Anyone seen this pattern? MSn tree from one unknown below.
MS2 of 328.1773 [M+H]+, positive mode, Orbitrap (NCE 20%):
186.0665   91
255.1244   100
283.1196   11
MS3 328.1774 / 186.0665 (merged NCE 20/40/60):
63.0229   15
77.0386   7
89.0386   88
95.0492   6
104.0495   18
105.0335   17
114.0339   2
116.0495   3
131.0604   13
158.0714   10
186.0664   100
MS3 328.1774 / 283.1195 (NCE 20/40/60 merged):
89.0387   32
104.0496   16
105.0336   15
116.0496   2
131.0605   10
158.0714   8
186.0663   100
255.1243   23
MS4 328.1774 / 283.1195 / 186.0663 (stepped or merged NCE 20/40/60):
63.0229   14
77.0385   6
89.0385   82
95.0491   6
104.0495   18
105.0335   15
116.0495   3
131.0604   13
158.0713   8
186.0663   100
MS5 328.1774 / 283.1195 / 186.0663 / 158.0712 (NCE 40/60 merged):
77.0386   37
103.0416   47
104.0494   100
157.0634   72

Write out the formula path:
C17H22N5O2+, minus C7H14N2O gives C10H8N3O+
C17H22N5O2+, minus C2H7N gives C15H15N4O2+, minus C5H7NO gives C10H8N3O+, minus CO gives C9H8N3+
{"formula": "C17H21N5O2", "smiles": "C(=O)(C1CCCN1C(=O)c1ccc(Cn2cncn2)cc1)N(C)C"}
